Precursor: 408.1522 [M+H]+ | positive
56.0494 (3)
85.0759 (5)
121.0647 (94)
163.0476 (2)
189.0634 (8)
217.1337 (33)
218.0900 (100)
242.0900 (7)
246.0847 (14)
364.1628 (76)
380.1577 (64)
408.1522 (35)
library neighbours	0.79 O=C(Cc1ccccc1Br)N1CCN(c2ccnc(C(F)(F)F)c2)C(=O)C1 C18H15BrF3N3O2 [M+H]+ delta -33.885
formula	C20H20F3N3O3
fragments	364.1628 C19H21F3N3O+, 218.0900 C9H11F3N3+, 121.0647 C8H9O+
diagnostic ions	121.0647 = methoxybenzyl
smiles	C1(=O)CN(C(=O)CCc2ccc(OC)cc2)CCN1c1ccnc(C(F)(F)F)c1
instrument	Orbitrap ID-X
collision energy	NCE 30%
